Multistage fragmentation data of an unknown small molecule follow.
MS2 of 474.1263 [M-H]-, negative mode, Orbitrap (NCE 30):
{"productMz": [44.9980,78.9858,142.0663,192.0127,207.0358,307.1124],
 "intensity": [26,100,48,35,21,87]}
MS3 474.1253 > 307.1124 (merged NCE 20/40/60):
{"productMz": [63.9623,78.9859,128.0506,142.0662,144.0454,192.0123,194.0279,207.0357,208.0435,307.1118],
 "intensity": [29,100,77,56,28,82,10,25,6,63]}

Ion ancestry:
C23H25ClN3O4S- -(C8H6ClNO)-> C15H19N2O3S-
Q: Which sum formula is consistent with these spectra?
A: C23H26ClN3O4S
Q: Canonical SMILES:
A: CCN(CC)C(=O)Cn1cc(S(=O)(=O)CC(=O)NCc2ccccc2Cl)c2ccccc21
